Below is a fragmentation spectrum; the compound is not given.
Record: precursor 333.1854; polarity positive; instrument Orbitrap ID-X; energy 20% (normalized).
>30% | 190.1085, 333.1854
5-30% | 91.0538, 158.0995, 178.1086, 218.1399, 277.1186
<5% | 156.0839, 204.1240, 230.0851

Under [M+H]+, neutral M equals 333.1854 - 1.0073 = 332.1781 Da.
With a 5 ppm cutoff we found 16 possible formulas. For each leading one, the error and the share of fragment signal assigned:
C16H24N6S -0.6 ppm, 74%
C13H22F2N6O2 +2.7 ppm, 18%
C15H28N2O4S +3.4 ppm, 23%
C13H25FN6OS -4.0 ppm, 33%
The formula C16H24N6S best accounts for the observed fragments, at -0.6 ppm and RDBE 8.
Interpreting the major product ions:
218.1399 C11H16N5+, loss of C5H9NS
190.1085 C9H12N5+, loss of C7H13NS
178.1086 C8H12N5+, loss of C8H13NS
158.0995 C8H16NS+, loss of C8H9N5
156.0839 C8H14NS+, loss of C8H11N5
91.0538 C7H7+, loss of C9H18N6S
Which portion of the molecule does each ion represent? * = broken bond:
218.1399 *CCCN(CC*)c1ncnc2c1ncn2C
The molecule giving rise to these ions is Cn1cnc2c(N3CCCN(C4CCSCC4)CC3)ncnc21 (C16H24N6S).
